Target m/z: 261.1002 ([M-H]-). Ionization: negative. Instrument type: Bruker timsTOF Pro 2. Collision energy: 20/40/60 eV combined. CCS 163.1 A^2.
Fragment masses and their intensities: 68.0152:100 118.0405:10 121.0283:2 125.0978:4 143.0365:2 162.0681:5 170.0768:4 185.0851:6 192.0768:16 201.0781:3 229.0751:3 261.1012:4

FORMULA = C12H14N4O3
NAME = N-[5-(oxan-3-yl)-1H-pyrazol-3-yl]-1,2-oxazole-3-carboxamide
SMILES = O=C(Nc1cc(C2CCCOC2)[nH]n1)c1ccon1
